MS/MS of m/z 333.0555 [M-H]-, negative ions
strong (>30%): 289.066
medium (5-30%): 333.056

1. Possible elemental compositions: C15H20ClFOS2 (-0.1 ppm), C15H14N2O5S (+1.3 ppm), C13H11FN6O2S (-6.1 ppm), C18H16ClFOS (+10.0 ppm); 102 CHNOPSFCl formulas within 10 ppm
2. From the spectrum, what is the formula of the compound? C15H14N2O5S
3. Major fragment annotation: 289.066 C14H13N2O3S-
4. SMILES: NC(=O)c1cccc(CNS(=O)(=O)c2ccc(C(=O)O)cc2)c1
5. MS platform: Bruker timsTOF Pro 2
6. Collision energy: 20 eV
7. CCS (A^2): 166.2
